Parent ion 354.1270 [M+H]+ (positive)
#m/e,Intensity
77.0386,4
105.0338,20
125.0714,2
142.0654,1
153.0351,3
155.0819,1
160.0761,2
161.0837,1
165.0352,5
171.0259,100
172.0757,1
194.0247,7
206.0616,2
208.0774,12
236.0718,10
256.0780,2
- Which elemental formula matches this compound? C16H17F2N3O4
- Which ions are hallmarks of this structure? 77.0386 = phenyl
- Putative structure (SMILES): CCc1nnc(C2CN(Cc3cccc4c3OC(F)(F)O4)CCO2)o1
- MS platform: Bruker timsTOF Pro 2
- Which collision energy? 40 eV
- CCS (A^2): 181.6
